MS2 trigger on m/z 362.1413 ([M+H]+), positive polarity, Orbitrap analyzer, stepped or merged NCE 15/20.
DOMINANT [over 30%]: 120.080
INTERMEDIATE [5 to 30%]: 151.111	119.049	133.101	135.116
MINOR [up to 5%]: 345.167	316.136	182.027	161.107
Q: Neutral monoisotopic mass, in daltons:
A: 361.1348
Q: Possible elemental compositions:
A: C14H24ClN5O2S (+0.3 ppm), C14H23F4NO3S (+1.5 ppm), C19H23NO4S (-2.1 ppm), C11H25ClFN5O3S (-2.9 ppm), C17H22F3NO2S (+4.7 ppm); 42 CHNOPSFCl formulas within 5 ppm
Q: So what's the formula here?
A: C19H23NO4S
Q: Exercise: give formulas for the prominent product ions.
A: 316.136 C18H22NO2S+; 135.116 C10H15+; 133.101 C10H13+; 120.080 C8H10N+; 119.049 C8H7O+
Q: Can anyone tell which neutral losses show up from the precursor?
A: CH2O2 (formic acid (or H2O + CO)) to 316.136
Q: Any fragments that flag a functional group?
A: 120.080 = phenylalanine immonium
Q: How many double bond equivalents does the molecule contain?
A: 9
Q: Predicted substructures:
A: carboxylic acid, sulfonamide, benzene ring
Q: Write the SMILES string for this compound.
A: Cc1c(C)cc(C)c(C)c1S(=O)(=O)NC(Cc1ccccc1)C(=O)O
